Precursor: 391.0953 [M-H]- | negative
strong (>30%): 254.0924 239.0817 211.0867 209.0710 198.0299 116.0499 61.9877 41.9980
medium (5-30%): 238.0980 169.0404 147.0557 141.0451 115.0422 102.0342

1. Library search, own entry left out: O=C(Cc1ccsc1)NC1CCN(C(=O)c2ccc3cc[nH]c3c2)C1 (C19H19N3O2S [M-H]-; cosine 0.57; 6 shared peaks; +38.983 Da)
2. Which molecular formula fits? C21H17ClN4O2
3. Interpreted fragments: 211.0867 C13H11N2O-; 198.0299 C10H4N3O2-; 116.0499 C8H6N-
4. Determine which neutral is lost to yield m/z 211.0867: C8H5ClN2O
5. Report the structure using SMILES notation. O=C(c1cccc2[nH]ccc12)N1CCCC1c1nc(-c2cccc(Cl)c2)no1
6. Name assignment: 4-{2-[3-(3-CHLOROPHENYL)-1,2,4-OXADIAZOL-5-YL]PYRROLIDINE-1-CARBONYL}-1H-INDOLE
7. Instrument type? Orbitrap ID-X
8. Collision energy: 60% (normalized)
